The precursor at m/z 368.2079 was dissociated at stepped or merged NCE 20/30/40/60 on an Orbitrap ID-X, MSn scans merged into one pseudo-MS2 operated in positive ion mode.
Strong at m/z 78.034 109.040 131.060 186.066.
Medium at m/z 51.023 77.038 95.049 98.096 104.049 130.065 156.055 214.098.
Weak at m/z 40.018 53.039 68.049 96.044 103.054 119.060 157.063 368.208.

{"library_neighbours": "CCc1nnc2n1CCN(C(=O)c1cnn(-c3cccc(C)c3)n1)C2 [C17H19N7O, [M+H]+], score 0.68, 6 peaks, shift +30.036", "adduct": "[M+H]+", "neutral_mass": "367.2008", "formula": "C20H25N5O2", "fragments": "186.066 C10H8N3O+, 109.040 C5H5N2O+, 78.034 C5H4N+", "smiles": "Cc1c(C(=O)NC2CCN(C(=O)C3CC3)CC2C)cnn1-c1ccncc1"}
